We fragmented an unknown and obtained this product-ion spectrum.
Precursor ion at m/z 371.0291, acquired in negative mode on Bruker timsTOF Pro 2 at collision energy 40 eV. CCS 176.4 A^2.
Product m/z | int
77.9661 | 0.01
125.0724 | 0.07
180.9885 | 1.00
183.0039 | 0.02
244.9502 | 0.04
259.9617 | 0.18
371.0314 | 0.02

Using [M-H]-, the arithmetic 371.0291 + 1.0073 gives 372.0364 Da for M.
200 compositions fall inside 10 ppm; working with C15H17ClN2O3S2 (-1.4 ppm; RDBE 8).
Assigned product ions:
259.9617 C9H7ClNO2S2-, loss of C6H9NO
244.9502 C9H6ClO2S2-, loss of C6H10N2O
180.9885 C9H6ClS-, loss of C6H10N2O3S
125.0724 C6H9N2O-, loss of C9H7ClO2S2
Top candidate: 5-chloro-2-methyl-N-(2-oxoazepan-3-yl)-1-benzothiophene-3-sulfonamide, C15H17ClN2O3S2, SMILES Cc1sc2ccc(Cl)cc2c1S(=O)(=O)NC1CCCCNC1=O
